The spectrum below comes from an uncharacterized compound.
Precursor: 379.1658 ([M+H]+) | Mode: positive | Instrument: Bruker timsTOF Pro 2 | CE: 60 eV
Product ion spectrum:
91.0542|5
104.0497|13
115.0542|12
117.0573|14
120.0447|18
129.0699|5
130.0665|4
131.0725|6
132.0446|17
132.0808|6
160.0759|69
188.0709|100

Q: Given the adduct [M+H]+, what is the neutral mass? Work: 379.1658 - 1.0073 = 378.1585 Da.
Against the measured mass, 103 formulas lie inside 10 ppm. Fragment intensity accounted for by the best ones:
C15H22N8O2S -0.3 ppm, 99%
C13H24FN6O4P +1.2 ppm, 100%
C22H22N2O4 +1.5 ppm, 99%
C19H23FN2O5 -1.5 ppm, 100%
C17H23ClN6O2 +3.8 ppm, 99%
Result: C22H22N2O4 (+1.5 ppm, RDBE 13). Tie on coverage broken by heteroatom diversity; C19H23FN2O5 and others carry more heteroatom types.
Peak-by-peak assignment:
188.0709 C11H10NO2+, loss of C11H13NO2
160.0759 C10H10NO+, loss of C12H13NO3
132.0446 C8H6NO+, loss of C14H17NO3
120.0447 C7H6NO+, loss of C15H17NO3
117.0573 C8H7N+, loss of C14H16NO4
The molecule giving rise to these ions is O=C(O)C1CN(C(=O)c2ccc(N3CCCC3=O)cc2)CC1c1ccccc1 (C22H22N2O4).
